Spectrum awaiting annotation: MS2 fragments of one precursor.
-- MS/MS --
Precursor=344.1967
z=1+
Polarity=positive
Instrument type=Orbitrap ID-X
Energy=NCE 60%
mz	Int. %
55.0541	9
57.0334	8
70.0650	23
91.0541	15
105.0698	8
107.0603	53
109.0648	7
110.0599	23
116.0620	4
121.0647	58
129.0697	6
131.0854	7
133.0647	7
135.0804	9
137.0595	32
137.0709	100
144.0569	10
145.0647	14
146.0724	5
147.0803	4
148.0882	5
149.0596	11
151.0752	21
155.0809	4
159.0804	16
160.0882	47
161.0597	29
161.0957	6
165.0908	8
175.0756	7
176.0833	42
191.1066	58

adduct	[M+H]+
neutral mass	343.1896
precursor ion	C19H26N3O3+
fragments	191.1066 C12H15O2+; 137.0709 C7H9N2O+; 121.0647 C8H9O+
formula	C19H25N3O3
groups	methoxy, tertiary amine, benzene ring, pyrrolidine, pyrazole
smiles	COc1ccc(C2CCCN2Cc2n[nH]c3c2COCC3)c(OC)c1
